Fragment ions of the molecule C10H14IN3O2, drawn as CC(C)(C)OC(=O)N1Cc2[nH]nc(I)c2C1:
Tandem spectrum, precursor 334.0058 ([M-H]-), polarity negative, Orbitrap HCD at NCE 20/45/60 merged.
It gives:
strong (>30%): 126.9046 [I-] 233.9532 [C5H5IN3-] 334.0047 [C10H13IN3O2-]
medium (5-30%): 41.9980 [CNO-] 277.9424 [C6H5IN3O2-]
weak (<5%): 133.0278 [C6H3N3O-] 205.9345 [C4H3IN2-] 206.9423 [C4H4IN2-] 259.9323 [C6H3IN3O-]
